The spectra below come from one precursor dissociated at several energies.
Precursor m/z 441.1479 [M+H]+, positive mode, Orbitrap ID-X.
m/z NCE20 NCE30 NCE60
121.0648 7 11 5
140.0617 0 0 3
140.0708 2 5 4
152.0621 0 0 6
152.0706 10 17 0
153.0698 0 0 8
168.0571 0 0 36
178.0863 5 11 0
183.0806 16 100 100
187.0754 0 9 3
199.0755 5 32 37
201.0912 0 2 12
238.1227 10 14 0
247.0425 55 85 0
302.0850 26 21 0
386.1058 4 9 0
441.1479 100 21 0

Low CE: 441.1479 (C23H25N2O5S+) most intense. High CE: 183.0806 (C13H11O+) most intense.
Formula	C23H24N2O5S
Smiles	COc1ccc(-c2ccc(S(=O)(=O)N3CC(Oc4cc(C)n(C)c(=O)c4)C3)cc2)cc1
